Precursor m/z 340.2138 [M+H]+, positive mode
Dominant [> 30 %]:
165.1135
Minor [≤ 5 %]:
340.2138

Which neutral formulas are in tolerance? C11H27ClFN9 (+1.0 ppm), C19H25N5O (+1.8 ppm), C19H33NS2 (+3.2 ppm); 11 CHNOPSFCl formulas within 5 ppm. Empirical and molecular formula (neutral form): C19H25N5O. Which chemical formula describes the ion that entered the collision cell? C19H26N5O+. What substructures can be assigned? urea, benzene ring, piperazine. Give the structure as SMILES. Cc1ccccc1CC(C)NC(=O)N1CCN(c2cnccn2)CC1. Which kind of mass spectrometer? Orbitrap ID-X. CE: 15% (normalized).
